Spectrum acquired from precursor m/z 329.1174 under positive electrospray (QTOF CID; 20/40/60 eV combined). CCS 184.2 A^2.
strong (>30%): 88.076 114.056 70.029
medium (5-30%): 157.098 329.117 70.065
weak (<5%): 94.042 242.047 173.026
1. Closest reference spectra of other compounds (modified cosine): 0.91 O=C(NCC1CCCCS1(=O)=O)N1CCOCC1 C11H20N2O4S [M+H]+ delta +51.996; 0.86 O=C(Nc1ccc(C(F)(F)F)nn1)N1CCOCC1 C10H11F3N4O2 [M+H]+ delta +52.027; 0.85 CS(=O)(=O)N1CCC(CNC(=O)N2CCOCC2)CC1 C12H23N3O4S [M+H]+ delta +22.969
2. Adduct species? [M+H]+
3. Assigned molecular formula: C14H20N2O5S
4. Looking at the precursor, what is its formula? C14H21N2O5S+
5. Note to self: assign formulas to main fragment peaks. 114.056 C5H8NO2+, 88.076 C4H10NO+, 70.029 C3H4NO+
6. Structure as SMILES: CS(=O)(=O)c1ccc(OCCNC(=O)N2CCOCC2)cc1
